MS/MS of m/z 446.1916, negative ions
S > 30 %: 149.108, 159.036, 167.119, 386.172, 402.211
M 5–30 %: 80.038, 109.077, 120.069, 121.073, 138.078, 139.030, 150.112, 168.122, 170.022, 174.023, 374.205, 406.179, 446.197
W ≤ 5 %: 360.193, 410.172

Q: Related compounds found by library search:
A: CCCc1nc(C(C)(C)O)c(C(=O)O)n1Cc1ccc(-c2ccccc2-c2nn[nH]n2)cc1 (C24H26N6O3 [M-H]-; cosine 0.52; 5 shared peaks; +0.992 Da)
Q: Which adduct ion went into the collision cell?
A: [M-H]-
Q: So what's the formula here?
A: C21H24F3N7O
Q: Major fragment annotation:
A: 406.179 C21H21FN7O-; 386.172 C21H20N7O-; 360.193 C20H22N7-; 170.022 C8H3F3N-; 159.036 C9H4FN2-; 139.030 C9H3N2-; 138.078 C5H8N5-; 109.077 C6H9N2-
Q: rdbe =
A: 12
Q: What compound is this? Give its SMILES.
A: CNc1nc(C)nc(NC2CCCC(C(=O)NCc3ccc(C#N)cc3C(F)(F)F)C2)n1
Q: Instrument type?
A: Orbitrap ID-X, MSn scans merged into one pseudo-MS2
Q: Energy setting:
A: stepped or merged NCE 20/30/40/60
